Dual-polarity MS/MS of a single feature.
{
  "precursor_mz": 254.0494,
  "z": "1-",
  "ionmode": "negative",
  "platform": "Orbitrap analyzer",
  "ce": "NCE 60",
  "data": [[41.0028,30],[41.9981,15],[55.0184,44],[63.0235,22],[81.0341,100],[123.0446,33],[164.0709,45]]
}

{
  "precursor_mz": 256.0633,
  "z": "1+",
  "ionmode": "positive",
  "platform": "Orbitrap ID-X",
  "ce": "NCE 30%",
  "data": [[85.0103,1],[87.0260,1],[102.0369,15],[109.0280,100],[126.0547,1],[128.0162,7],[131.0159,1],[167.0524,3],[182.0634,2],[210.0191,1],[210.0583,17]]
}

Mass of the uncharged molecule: 255.0567 from 254.0494 as [M-H]-; 255.0560 from 256.0633 as [M+H]+.
Question: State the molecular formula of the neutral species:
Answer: C11H13NO4S
Question: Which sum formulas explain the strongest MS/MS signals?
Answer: from the [M-H]- precursor, 164.0709 C9H10NO2-, 81.0341 C5H5O-, 63.0235 C5H3-, 55.0184 C3H3O-, 41.0028 C2HO-
Question: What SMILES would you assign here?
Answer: Cc1ccoc1C(=O)NC1(C(=O)O)CCSC1
